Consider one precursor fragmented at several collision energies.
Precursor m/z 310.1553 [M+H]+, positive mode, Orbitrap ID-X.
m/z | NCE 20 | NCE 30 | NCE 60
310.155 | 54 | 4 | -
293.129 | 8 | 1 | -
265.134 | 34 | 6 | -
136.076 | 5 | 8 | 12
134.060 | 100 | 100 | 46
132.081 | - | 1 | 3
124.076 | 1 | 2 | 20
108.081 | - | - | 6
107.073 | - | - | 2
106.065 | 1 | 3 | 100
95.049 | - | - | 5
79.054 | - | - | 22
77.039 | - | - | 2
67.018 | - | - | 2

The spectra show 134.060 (C8H8NO+) as the strongest signal at low energy, with 106.065 (C7H8N+) taking its place at high energy.
Determine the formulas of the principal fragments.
265.134 C17H17N2O+; 136.076 C8H10NO+; 134.060 C8H8NO+; 106.065 C7H8N+; 79.054 C6H7+
From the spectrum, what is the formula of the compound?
C18H19N3O2
Canonical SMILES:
Cc1ccc(C(=O)N2Cc3ccccc3CC2C(N)=O)c(C)n1
